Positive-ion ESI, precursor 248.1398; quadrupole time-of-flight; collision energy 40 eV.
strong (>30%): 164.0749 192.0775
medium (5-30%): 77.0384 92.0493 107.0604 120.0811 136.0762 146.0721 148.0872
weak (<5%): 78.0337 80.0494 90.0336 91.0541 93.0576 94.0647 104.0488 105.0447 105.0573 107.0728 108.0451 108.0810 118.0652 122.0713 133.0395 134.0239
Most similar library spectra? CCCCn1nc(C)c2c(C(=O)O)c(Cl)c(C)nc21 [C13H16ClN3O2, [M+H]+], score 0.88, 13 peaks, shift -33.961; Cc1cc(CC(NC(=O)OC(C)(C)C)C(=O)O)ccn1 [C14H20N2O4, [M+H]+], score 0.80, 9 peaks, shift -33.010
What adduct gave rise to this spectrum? [M+H]+
Neutral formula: C13H17N3O2
Losses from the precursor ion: C4H8 (butene) to 192.0775
Structural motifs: carboxylic acid, pyridine, pyrazole
What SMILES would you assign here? Cc1cc(C(=O)O)c2c(C)nn(C(C)(C)C)c2n1
